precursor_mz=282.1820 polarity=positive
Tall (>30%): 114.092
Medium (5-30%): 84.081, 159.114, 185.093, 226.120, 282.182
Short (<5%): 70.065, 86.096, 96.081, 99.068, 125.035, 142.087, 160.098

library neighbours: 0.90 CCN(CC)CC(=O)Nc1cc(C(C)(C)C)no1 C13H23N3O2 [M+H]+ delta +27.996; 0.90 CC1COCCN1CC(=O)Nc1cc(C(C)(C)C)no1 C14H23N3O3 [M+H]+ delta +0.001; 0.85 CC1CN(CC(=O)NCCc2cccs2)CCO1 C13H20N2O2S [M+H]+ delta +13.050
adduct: [M+H]+
candidate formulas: C14H23N3O3 (+2.8 ppm), C9H24ClN7O (+5.8 ppm), C14H26ClF2N (+9.0 ppm); 11 CHNOPSFCl formulas within 10 ppm
formula: C14H23N3O3
rdbe: 5
smiles: CC1CN(CC(=O)Nc2cc(C(C)(C)C)no2)CCO1
instrument: Bruker timsTOF Pro 2
collision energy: stepped 20/40/60 eV
ccs: 176.0
